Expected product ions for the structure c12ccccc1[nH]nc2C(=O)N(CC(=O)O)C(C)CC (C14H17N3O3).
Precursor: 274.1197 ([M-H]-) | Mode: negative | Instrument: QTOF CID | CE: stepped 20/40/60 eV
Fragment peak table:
 Peak m/z     Abund       Ion
   88.032         4
  116.026         8
  117.046        47   C7H5N2-
  161.036         3
  174.067         9  C9H8N3O-
  230.130       100 C13H16N3O-
  274.119        12 C14H16N3O3-
